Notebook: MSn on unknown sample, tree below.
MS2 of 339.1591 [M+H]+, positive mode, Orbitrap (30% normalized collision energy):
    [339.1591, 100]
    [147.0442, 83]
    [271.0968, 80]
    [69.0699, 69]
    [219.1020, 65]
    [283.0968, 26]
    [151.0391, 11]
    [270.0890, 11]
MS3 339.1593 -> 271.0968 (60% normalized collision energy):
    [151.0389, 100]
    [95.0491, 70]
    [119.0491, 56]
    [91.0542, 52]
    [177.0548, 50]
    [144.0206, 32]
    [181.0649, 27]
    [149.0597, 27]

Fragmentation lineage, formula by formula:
C21H23O4+ -(C5H8)-> C16H15O4+
FORMULA: C21H22O4
NP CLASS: Shikimates and Phenylpropanoids; Flavonoids; Flavanones
NAME: Bavachinin
SMILES: COc1cc2c(cc1CC=C(C)C)C(=O)CC(c1ccc(O)cc1)O2
REPORTED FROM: Cullen corylifolium
